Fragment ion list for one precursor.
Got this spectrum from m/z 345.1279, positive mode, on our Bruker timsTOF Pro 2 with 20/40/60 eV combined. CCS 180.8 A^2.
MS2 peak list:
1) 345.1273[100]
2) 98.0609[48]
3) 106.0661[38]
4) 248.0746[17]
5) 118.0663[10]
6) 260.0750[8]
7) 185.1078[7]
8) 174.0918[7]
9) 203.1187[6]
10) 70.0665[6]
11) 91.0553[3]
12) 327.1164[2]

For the [M+H]+ case the neutral comes to 345.1279 - 1.0073 = 344.1206 Da.
Within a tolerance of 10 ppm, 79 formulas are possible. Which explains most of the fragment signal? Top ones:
C15H21FN2O4S 0.0 ppm, 100%
C10H22ClFN6O2S +2.5 ppm, 100%
C16H14F2N6O +2.6 ppm, 100%
C15H19ClF2N4O -2.7 ppm, 100%
C18H20N2O3S +3.4 ppm, 100%
Equally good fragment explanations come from C18H20N2O3S and C16H14F2N6O. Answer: C18H20N2O3S, with +3.4 ppm error and RDBE 10.
Going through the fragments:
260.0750 C14H14NO2S+, loss of C4H7NO
248.0746 C13H14NO2S+, loss of C5H7NO
185.1078 C12H13N2+, loss of C6H8O3S
174.0918 C11H12NO+, loss of C7H9NO2S
118.0663 C8H8N+, loss of C10H13NO3S
106.0661 C7H8N+, loss of C11H13NO3S
98.0609 C5H8NO+, loss of C13H13NO2S
Assign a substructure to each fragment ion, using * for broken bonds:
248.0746 *Nc1ccccc1CS(=O)(=O)c1ccccc1
106.0661 *Cc1ccccc1N*
98.0609 *C(=O)C1CCNC1
Our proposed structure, c1ccccc1S(=O)(=O)Cc1ccccc1NC(=O)C1CCNC1, matches the formula C18H20N2O3S.
